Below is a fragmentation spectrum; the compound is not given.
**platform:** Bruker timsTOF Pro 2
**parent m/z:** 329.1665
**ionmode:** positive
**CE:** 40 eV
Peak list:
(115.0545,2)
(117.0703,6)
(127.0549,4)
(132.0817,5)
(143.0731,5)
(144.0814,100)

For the [M+H]+ case the neutral comes to 329.1665 - 1.0073 = 328.1592 Da.
Candidates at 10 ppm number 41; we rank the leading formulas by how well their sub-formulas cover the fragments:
C19H21FN2O2 +1.6 ppm, 100%
C22H20N2O +5.1 ppm, 100%
C17H20F4N2 +9.0 ppm, 100%
Coverage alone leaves C19H21FN2O2 and C22H20N2O tied. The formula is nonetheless C19H21FN2O2 (+1.6 ppm, RDBE 10).
What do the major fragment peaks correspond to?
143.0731 C10H9N+, loss of C9H13FNO2
127.0549 C7H8FO+, loss of C12H14N2O
Matched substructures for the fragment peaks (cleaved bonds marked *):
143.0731 *CCc1c[nH]c2ccccc12
127.0549 *COc1ccc(F)cc1
Answer: 1-(4-fluorophenoxy)-3-{[2-(1H-indol-3-yl)ethyl]amino}propan-2-ol; C19H21FN2O2; c1cccc2[nH]cc(CCNCC(O)COc3ccc(F)cc3)c12
Be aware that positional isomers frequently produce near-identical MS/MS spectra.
